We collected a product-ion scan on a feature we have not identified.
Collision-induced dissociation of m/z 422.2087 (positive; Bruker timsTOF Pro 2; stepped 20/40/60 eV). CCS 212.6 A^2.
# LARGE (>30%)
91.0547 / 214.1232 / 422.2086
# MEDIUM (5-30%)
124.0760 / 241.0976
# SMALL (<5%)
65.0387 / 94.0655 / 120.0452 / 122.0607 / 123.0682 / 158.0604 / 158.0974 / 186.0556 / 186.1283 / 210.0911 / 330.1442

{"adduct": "[M+H]+", "neutral_mass": "421.2002", "precursor_ion": "C24H28N3O4+", "fragments": "241.0976 C14H13N2O2+, 214.1232 C14H16NO+, 91.0547 C7H7+", "diagnostic_ions": "91.0547 = benzyl/tropylium", "formula": "C24H27N3O4", "rdbe": "13", "groups": "ester; amide; methoxy; tertiary amine; benzene ring; piperidine", "smiles": "COC(=O)CNC(=O)c1cccc(NC(=O)C2C3CC2CN(Cc2ccccc2)C3)c1"}
